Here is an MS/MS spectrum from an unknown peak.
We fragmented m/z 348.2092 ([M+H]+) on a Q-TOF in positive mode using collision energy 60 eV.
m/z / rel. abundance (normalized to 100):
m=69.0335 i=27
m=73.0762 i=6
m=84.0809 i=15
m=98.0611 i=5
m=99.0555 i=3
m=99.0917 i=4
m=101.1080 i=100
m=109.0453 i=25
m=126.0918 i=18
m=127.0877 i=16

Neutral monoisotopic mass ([M+H]+): 348.2092 - 1.0073 = 347.2019 Da
For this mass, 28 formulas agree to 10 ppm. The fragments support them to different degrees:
C16H27F2N3O3 -0.4 ppm, 100%
C19H26FN3O2 +2.9 ppm, 100%
C12H23F2N9O +7.4 ppm, 100%
C19H26FN3O2 or C16H27F2N3O3? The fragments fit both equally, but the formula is C19H26FN3O2 (+2.9 ppm, RDBE 8).
Product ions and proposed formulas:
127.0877 C6H11N2O+, loss of C13H16FNO
126.0918 C7H12NO+, loss of C12H15FN2O
109.0453 C7H6F+, loss of C12H21N3O2; fluorobenzyl
101.1080 C5H13N2+, loss of C14H14FNO2
69.0335 C4H5O+, loss of C15H22FN3O
Result: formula C19H26FN3O2, SMILES CC(Cc1ccccc1F)NC(=O)N1CCCN(C(=O)C2CC2)CC1
